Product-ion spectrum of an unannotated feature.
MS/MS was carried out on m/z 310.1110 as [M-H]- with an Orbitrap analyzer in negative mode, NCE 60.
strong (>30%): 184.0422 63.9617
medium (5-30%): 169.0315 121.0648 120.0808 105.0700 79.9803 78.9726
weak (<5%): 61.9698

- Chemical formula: C15H21NO4S
- Compound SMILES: Cc1ccc(C)cc1S(=O)(=O)NC1(C(=O)O)CCCCC1
